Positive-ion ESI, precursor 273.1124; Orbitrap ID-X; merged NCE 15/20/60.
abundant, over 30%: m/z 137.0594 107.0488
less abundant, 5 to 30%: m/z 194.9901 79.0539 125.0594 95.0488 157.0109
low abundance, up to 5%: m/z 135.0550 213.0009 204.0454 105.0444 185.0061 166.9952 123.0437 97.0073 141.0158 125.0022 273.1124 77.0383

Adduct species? [M+H]+
Q: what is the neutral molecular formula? C16H16O4
Which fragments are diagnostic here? 107.0488 = hydroxybenzyl
Compound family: Phenylpropanoids and polyketides > Linear 1,3-diarylpropanoids
Classification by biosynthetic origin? Shikimates and Phenylpropanoids / Flavonoids / Chalcones
Assigned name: Loureirin C
Which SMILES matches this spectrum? c1c(O)ccc(CCC(=O)c2ccc(O)cc2)c1OC
Dominant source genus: Dracaena
